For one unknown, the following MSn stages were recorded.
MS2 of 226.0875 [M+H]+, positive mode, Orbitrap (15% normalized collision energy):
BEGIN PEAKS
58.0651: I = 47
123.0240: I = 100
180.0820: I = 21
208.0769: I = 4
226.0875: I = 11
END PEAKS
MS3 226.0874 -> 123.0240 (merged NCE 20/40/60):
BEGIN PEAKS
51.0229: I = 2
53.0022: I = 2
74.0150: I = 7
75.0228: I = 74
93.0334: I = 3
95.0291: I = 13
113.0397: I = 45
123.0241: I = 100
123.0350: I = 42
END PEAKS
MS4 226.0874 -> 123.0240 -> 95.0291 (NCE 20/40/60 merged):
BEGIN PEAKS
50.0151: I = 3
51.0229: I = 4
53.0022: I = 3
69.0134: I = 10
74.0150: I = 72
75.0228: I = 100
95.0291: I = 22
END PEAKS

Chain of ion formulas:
C11H13FNO3+ -(C4H9NO2)-> C7H4FO+ -(CO)-> C6H4F+
FORMULA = C11H12FNO3
SMILES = CC(C)(NC(=O)c1ccc(F)cc1)C(=O)O
